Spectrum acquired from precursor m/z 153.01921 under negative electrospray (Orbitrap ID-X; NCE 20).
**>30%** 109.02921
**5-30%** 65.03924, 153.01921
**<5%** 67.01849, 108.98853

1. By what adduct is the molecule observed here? [M-H]-
2. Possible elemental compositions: C5H8F2OS (+0.6 ppm), C7H6O4 (-0.8 ppm)
3. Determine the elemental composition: C7H6O4
4. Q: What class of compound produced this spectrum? Benzene and substituted derivatives / Benzoic acids and derivatives
5. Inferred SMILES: O=C(O)c1cc(O)cc(O)c1
6. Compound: 3,5-DIHYDROXYBENZOIC ACID
